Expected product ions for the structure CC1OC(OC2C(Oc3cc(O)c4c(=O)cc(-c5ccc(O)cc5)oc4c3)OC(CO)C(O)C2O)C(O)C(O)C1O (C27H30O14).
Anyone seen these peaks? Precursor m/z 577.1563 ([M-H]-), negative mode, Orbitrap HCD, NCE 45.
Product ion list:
| m/z | rel. int. | ion |
|---|---|---|
| 268.037 | 14 | C15H8O5- |
| 269.045 | 100 | C15H9O5- |
